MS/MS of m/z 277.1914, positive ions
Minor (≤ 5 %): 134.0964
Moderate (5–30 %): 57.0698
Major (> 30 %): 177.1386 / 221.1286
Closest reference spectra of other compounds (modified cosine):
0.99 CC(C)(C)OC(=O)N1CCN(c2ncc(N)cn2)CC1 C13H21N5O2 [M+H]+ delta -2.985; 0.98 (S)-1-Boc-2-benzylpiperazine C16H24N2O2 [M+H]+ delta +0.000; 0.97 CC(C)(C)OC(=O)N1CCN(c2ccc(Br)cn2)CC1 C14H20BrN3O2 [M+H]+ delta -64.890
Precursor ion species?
[M+H]+
Proposed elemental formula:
C16H24N2O2
Q: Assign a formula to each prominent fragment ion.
221.1286 C12H17N2O2+; 177.1386 C11H17N2+; 57.0698 C4H9+
Annotated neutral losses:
C4H8 (butene) to 221.1286, C5H8O2 (a Boc group, as isobutene + CO2) to 177.1386
Notable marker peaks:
57.0698 = butyl cation
Inferred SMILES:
CC(C)(C)OC(=O)N1CCNC(Cc2ccccc2)C1
Name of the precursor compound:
1-BOC-3-BENZYLPIPERAZINE
MS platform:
Orbitrap ID-X
Energy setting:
NCE 20%
